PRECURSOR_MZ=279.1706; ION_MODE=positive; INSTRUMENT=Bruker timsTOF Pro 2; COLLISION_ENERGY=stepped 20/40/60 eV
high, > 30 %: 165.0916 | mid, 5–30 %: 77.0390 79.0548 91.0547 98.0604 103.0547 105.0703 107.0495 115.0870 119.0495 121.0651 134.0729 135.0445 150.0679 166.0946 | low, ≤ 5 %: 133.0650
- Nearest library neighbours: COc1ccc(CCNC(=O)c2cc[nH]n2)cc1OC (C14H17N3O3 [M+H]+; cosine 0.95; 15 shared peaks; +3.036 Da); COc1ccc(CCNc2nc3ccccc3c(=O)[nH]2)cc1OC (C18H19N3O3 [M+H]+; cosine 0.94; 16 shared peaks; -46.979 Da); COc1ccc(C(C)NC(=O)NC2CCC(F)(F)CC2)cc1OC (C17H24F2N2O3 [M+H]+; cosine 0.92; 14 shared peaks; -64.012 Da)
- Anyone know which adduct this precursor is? [M+H]+
- Monoisotopic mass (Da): 278.1630
- Write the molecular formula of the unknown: C15H22N2O3
- Anything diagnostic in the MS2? 91.0547 = benzyl/tropylium, 77.0390 = phenyl
- Anyone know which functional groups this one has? methoxy; urea; benzene ring; pyrrolidine
- Can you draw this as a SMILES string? O(C)c1ccc(C(C)NC(=O)N2CCCC2)cc1OC
- Proper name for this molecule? N-[1-(3,4-dimethoxyphenyl)ethyl]pyrrolidine-1-carboxamide
